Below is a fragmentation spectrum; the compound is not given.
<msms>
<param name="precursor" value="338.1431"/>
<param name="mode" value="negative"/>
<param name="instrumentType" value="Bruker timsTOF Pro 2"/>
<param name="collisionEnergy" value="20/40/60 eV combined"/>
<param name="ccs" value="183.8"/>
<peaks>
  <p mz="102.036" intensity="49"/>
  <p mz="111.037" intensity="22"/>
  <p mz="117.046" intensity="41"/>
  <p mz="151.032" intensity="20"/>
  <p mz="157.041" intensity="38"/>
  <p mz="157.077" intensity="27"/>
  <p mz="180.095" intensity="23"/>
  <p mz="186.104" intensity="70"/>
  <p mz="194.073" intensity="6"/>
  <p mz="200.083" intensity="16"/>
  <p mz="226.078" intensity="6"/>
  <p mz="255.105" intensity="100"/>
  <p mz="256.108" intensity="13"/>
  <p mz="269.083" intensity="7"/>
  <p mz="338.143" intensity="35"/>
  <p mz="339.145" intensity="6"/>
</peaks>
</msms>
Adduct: [M-H]-
Formula: C18H18FN5O
Smiles: N#Cc1ccc(NCC(=O)N2CCN(c3ccc(F)cn3)CC2)cc1
